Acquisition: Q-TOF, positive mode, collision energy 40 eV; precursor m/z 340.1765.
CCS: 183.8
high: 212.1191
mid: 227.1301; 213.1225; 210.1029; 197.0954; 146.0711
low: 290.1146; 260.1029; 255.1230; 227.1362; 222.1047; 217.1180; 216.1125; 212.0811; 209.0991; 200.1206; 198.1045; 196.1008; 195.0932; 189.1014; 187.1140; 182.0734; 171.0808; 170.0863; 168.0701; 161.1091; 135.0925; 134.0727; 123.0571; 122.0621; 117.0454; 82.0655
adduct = [M+H]+
neutral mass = 339.1695
fragments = 227.1301 C13H15N4+, 212.1191 C13H14N3+, 146.0711 C8H8N3+
formula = C18H21N5O2
rdbe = 11
groups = alcohol, aniline nitrogen, nitrile, pyridine, piperidine
smiles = Cc1ccc(C#N)c(N2CCCC(O)(Cc3nc(C4CC4)no3)C2)n1
